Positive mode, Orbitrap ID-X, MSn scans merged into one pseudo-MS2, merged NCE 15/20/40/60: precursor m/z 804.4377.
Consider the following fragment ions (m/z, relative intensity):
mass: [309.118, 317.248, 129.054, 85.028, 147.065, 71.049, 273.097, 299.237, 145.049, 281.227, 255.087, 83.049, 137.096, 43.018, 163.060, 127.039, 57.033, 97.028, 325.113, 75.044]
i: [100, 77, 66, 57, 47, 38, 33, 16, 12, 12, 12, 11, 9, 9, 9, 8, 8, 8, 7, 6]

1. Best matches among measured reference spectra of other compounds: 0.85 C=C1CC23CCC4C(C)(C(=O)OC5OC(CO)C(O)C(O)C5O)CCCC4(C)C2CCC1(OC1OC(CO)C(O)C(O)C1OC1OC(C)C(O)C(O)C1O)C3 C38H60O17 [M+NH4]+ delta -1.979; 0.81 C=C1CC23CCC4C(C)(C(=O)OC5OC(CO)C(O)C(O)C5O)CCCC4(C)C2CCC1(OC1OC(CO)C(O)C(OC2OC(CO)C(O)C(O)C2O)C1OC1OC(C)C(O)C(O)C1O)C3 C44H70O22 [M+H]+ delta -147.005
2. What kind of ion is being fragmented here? [M+NH4]+
3. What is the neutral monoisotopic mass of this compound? 786.4038
4. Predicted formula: C39H62O16
5. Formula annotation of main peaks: 317.248 C21H33O2+, 309.118 C12H21O9+, 129.054 C6H9O3+
6. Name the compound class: Steroids and steroid derivatives / Steroidal glycosides
7. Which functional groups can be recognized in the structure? ketone, alcohol, glycoside, steroid-type tetracycle
8. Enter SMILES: CC(=O)C1=CCC2C3CCC4CC(OC5OC(CO)C(OC6OC(C)C(O)C(O)C6O)C(O)C5OC5OC(CO)C(O)C(O)C5O)CCC4(C)C3CCC12C
